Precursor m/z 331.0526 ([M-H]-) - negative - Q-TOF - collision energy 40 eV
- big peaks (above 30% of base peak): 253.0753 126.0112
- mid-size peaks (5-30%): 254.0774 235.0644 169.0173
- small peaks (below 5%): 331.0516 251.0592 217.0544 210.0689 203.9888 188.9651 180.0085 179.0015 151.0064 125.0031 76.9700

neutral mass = 332.0598
precursor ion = C13H16ClN2O4S-
fragments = 253.0753 C12H14ClN2O2-, 235.0644 C12H12ClN2O-, 179.0015 C8H4ClN2O-, 169.0173 C7H6ClN2O-, 151.0064 C7H4ClN2-, 126.0112 C6H5ClN-
formula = C13H17ClN2O4S
rdbe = 6
groups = amide; aniline nitrogen; sulfonamide; benzene ring; aryl chloride
smiles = CS(=O)(=O)Nc1ccc(Cl)cc1C(=O)NCC1CCCO1
name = 5-chloro-2-methanesulfonamido-N-[(oxolan-2-yl)methyl]benzamide
